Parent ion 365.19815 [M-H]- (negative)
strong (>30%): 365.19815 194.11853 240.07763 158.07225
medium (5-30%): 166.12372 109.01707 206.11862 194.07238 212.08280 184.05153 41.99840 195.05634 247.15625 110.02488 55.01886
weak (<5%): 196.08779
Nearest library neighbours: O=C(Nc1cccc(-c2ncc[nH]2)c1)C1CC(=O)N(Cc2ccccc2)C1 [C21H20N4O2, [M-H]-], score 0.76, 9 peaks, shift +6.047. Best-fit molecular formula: C21H26N4O2. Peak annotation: 240.07763 C13H10N3O2-, 212.08280 C12H10N3O-, 206.11862 C12H16NO2-, 194.11853 C11H16NO2-, 194.07238 C12H8N3-, 166.12372 C10H16NO-, 158.07225 C9H8N3-, 109.01707 C5H3NO2-. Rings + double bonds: 11. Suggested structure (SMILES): CC1CCC(N2CC(C(=O)Nc3cn[nH]c3-c3ccccc3)CC2=O)CC1. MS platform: Orbitrap ID-X, MSn scans merged into one pseudo-MS2. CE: stepped or merged NCE 20/40/45/60.
